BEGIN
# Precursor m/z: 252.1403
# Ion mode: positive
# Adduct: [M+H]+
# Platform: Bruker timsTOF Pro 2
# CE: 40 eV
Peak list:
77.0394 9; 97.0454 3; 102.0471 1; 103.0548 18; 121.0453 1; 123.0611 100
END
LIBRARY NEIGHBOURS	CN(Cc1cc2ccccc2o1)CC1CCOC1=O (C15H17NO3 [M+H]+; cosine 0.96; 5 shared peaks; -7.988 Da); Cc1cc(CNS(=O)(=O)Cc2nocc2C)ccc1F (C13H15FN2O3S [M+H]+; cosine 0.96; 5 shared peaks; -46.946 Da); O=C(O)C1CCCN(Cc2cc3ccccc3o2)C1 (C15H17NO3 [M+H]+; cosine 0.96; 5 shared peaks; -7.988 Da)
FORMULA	C14H18FNO2
FRAGMENTS	123.0611 C8H8F+
SMILES	Cc1ccc(F)cc1CN1CCCCC1C(=O)O
